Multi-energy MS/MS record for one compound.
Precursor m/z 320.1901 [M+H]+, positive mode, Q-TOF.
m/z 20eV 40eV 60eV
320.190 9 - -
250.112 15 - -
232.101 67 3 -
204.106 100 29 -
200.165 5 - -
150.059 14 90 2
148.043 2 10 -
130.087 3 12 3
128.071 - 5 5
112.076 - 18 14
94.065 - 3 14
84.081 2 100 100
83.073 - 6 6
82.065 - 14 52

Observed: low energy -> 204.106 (C9H18NO2S+) base peak; high energy -> 84.081 (C5H10N+) base peak.
Neutral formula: C15H29NO4S. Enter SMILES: CCCCS(=O)(=O)N1CCC(C(=O)OCC(C)(C)C)CC1. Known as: 2,2-dimethylpropyl 1-(butane-1-sulfonyl)piperidine-4-carboxylate.
